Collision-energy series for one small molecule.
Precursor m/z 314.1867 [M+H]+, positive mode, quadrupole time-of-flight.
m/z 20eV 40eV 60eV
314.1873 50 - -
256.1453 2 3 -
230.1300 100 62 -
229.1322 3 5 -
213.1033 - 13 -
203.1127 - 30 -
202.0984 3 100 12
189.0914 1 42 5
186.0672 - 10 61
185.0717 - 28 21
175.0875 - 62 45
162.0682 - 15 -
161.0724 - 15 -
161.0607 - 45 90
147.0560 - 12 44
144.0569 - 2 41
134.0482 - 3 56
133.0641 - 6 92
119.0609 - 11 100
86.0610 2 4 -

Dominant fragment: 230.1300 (C13H16N3O+) at low energy, 119.0609 (C7H7N2+) at high energy.
What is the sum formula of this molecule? C18H23N3O2. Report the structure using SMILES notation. CCn1c(=O)c(N2CC(C)OC(C3CC3)C2)nc2ccccc21. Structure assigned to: 3-(2-cyclopropyl-6-methylmorpholin-4-yl)-1-ethyl-1,2-dihydroquinoxalin-2-one.
